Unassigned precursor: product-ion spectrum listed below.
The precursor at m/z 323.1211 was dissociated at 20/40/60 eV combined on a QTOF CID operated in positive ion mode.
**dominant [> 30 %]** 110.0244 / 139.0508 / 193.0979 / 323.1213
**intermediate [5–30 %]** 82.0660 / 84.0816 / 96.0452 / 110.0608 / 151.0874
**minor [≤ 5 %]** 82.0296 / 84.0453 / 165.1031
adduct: [M+H]+
formula: C16H16F2N2O3
smiles: Cc1cc(C(=O)N2CCC(Oc3ccc(F)cc3F)CC2)no1
